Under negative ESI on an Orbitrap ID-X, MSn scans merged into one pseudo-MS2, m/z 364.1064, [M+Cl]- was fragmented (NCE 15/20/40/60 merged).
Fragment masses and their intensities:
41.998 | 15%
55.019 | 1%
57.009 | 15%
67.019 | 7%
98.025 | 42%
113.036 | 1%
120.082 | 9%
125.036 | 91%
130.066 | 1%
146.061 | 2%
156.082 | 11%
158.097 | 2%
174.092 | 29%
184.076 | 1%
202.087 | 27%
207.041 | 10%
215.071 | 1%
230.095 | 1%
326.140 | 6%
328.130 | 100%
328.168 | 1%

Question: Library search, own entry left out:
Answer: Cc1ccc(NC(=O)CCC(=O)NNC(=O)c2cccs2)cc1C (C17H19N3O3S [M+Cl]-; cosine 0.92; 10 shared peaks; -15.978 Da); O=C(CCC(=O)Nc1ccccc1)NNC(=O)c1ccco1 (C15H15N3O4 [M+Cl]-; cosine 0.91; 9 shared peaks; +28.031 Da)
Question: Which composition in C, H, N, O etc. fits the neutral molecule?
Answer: C17H19N3O4
Question: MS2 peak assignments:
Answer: 328.130 C17H18N3O4-, 202.087 C12H12NO2-, 174.092 C11H12NO-, 125.036 C5H5N2O2-, 98.025 C4H4NO2-
Question: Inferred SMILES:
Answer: c1coc(C(=O)NNC(=O)CCC(=O)Nc2ccc(C)cc2C)c1
Question: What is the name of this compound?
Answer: N-(2,4-dimethylphenyl)-4-[2-(2-furoyl)hydrazino]-4-oxobutanamide
